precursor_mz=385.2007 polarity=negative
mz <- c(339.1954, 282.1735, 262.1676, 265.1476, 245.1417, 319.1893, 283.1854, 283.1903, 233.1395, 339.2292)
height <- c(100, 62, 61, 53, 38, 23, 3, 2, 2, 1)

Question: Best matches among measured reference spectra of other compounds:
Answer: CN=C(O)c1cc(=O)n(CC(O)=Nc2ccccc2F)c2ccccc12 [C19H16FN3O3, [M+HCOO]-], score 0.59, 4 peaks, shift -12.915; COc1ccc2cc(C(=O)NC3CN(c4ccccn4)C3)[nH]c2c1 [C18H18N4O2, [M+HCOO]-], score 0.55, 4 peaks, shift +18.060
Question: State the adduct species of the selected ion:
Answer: [M+HCOO]-
Question: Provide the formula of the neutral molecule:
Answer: C15H25FN6O2
Question: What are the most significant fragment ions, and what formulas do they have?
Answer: 339.1954 C15H24FN6O2-; 282.1735 C13H21FN5O-; 262.1676 C13H20N5O-
Question: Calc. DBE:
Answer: 6
Question: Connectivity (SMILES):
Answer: N1(Cc2ccnn2C)CC(F)CC1CNC(=O)CCNC(=O)NC
Question: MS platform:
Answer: Bruker timsTOF Pro 2
Question: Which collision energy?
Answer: 20 eV
Question: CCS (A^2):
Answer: 187.4
